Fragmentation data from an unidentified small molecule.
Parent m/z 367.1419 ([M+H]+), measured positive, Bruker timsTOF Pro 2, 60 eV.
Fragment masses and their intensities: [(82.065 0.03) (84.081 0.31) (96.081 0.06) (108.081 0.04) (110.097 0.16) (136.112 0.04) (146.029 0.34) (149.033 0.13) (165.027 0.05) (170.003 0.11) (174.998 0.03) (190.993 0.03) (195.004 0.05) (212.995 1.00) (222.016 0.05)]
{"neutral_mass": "366.1337", "fragments": "212.995 C5H4F3N2O2S+, 170.003 C5H4N3O2S+, 149.033 C5H4F3N2+, 110.097 C7H12N+, 84.081 C5H10N+", "formula": "C14H21F3N4O2S", "rdbe": "5", "groups": "tertiary amine, sulfonamide, pyrrolidine, pyrazole, trifluoromethyl", "smiles": "Cn1cc(S(=O)(=O)N2CCCC2CN2CCCC2)c(C(F)(F)F)n1"}
